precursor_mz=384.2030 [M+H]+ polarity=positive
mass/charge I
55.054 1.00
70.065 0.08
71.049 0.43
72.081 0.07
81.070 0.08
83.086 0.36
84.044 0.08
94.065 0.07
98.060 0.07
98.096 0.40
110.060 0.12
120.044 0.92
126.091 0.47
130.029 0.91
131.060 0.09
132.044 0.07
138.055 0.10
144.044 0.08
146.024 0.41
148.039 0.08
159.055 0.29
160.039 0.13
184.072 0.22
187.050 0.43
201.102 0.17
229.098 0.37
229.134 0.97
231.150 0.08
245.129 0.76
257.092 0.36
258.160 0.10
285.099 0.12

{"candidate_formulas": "C20H25N5O3 (0.0 ppm), C11H27FN9O3P (-0.3 ppm), C18H27F2N5S (+0.5 ppm), C16H29F3N3O2P (+2.0 ppm), C18H30N3O4P (-4.4 ppm); 26 CHNOPSFCl formulas within 5 ppm", "formula": "C20H25N5O3", "smiles": "c1(C(=O)Nc2ccc(C(=O)N3CCCCCC3)cc2)cn(C2CCOC2)nn1", "instrument": "Orbitrap ID-X", "collision_energy": "NCE 45%"}
